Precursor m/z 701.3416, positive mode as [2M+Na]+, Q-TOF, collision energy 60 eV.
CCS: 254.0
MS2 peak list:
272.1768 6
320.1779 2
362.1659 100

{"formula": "C17H23F2N3O2", "smiles": "CC(C)(C(=O)N1CC2CCCC2(c2nnc(C3CC3)o2)C1)C(F)F"}
